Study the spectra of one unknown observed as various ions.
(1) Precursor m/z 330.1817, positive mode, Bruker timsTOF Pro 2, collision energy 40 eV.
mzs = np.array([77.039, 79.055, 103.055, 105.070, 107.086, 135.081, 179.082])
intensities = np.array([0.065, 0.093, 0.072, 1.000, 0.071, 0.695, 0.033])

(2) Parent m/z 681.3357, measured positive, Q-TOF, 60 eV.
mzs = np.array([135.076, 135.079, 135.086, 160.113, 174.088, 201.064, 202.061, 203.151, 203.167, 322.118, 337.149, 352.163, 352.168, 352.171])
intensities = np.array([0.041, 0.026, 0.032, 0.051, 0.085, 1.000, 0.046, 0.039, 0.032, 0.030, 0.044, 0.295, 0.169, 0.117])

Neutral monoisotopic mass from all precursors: 329.1744 from 330.1817 as [M+H]+; 329.1732 from 681.3357 as [2M+Na]+.
FORMULA	C18H23N3O3
FRAGMENTS	from the [M+H]+ precursor, 135.081 C9H11O+; 107.086 C8H11+; 105.070 C8H9+; 103.055 C8H7+; 79.055 C6H7+
SMILES	COc1cc(C)ccc1CNC(=O)c1c(C)nc(C(C)C)[nH]c1=O
